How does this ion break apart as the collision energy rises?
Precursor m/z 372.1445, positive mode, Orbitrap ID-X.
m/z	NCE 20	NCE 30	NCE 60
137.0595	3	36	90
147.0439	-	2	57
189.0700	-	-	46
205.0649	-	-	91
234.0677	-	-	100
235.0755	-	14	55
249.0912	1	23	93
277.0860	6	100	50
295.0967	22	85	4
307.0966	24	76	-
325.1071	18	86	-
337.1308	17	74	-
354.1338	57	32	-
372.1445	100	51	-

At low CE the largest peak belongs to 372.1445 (C20H22NO6+); by high CE, 234.0677 (C16H10O2+) is largest.
{"adduct": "[M+H]+", "fragments": "354.1338 C20H20NO5+, 337.1308 C20H19NO4+, 325.1071 C19H17O5+, 307.0966 C19H15O4+, 295.0967 C18H15O4+, 277.0860 C18H13O3+, 249.0912 C17H13O2+, 235.0755 C16H11O2+", "formula": "C20H21NO6", "smiles": "COc1cc2c(cc1O)C1(Cc3ccc4c(c3C1O)OCO4)[N+](C)([O-])CC2", "name": "Fumaritine N-oxide"}
